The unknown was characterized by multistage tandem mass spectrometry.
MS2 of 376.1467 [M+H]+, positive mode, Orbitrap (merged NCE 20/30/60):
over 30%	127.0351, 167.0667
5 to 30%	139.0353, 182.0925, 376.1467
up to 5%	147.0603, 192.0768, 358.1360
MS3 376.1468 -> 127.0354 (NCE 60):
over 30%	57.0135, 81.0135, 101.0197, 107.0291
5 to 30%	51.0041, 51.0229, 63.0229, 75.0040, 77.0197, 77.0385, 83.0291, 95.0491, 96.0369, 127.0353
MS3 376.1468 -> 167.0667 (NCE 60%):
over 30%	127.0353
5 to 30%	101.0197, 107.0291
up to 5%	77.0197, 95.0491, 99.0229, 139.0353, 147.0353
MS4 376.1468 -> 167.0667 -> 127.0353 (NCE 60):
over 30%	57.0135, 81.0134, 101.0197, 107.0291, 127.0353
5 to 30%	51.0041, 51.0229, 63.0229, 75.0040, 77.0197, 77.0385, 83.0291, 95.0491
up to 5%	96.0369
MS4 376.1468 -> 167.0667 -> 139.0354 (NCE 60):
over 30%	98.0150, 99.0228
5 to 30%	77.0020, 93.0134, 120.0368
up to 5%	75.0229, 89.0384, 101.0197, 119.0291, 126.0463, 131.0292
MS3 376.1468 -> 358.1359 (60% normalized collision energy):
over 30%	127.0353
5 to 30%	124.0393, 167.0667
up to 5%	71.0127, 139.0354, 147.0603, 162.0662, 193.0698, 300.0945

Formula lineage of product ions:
C19H20F2N3O3+ -(C12H15N3O3)-> C7H5F2+
C19H20F2N3O3+ -(C9H11N3O3)-> C10H9F2+ -(C3H4)-> C7H5F2+
C19H20F2N3O3+ -(C9H11N3O3)-> C10H9F2+ -(C2H4)-> C8H5F2+
C19H20F2N3O3+ -(H2O)-> C19H18F2N3O2+
So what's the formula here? C19H19F2N3O3
Any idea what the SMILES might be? O=C(NCc1nc2c(c(=O)[nH]1)COCC2)C1(c2c(F)cccc2F)CCC1
